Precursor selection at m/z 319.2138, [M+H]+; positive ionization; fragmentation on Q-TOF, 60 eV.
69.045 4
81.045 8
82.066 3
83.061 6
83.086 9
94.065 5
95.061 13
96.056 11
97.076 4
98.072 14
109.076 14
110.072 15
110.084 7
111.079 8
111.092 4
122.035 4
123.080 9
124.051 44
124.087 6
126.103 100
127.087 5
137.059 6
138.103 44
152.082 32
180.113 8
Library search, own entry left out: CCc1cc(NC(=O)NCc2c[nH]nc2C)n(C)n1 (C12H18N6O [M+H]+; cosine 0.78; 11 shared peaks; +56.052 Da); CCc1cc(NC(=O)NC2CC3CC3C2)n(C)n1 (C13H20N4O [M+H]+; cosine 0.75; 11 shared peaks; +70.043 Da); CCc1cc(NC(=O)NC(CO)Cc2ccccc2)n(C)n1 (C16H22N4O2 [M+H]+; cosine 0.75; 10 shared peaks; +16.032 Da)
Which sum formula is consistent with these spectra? C17H26N4O2
For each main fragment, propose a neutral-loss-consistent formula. 138.103 C7H12N3+; 126.103 C6H12N3+; 124.051 C5H6N3O+
Predicted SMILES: CCc1cc(NC(=O)C2CN(C(=O)C3CCCCC3)C2)n(C)n1
What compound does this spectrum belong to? 1-cyclohexanecarbonyl-N-(3-ethyl-1-methyl-1H-pyrazol-5-yl)azetidine-3-carboxamide
